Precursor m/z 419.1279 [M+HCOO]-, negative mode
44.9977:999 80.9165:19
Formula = C19H22N2O4S
Groups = amide; sulfone; benzene ring; pyridine; piperidine
Smiles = CCS(=O)(=O)C1CCN(C(=O)c2cnccc2Oc2ccccc2)CC1
Instrument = Orbitrap ID-X
Collision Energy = NCE 60
